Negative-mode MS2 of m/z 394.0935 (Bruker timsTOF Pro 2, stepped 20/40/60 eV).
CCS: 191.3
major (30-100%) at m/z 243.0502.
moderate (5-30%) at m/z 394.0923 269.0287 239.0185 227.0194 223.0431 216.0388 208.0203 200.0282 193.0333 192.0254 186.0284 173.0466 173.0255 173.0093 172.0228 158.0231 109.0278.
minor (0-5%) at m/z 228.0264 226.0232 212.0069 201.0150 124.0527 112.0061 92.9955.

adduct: [M-H]-
neutral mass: 395.1005
precursor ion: C17H12F4N5O2-
fragments: 269.0287 C10H4F3N4O2-, 243.0502 C9H6F3N4O-, 239.0185 C9H2F3N4O-, 226.0232 C9H3F3N3O-, 212.0069 C8HF3N3O-, 193.0333 C8H3F2N4-, 173.0466 C8H5N4O-
formula: C17H13F4N5O2
rdbe: 12
groups: amide; methoxy; benzene ring; pyrazole; trifluoromethyl; aryl fluoride
smiles: COc1ccc(-n2ncc(C(=O)Nc3cccc(F)c3C)c2C(F)(F)F)nn1
